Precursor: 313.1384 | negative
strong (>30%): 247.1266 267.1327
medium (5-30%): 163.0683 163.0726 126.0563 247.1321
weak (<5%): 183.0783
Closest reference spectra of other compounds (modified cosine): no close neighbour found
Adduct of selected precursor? [M+HCOO]-
Determine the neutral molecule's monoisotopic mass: 268.1399
Formula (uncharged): C11H19F3N2O2
What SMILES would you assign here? O=C(NC1CC(C)(O)C1)NC(C(C)C)C(F)(F)F
Identify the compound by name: 1-[(1r,3s)-3-hydroxy-3-methylcyclobutyl]-3-[(2S)-1,1,1-trifluoro-3-methylbutan-2-yl]urea
MS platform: Bruker timsTOF Pro 2
Which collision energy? stepped 20/40 eV
CCS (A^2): 165.5
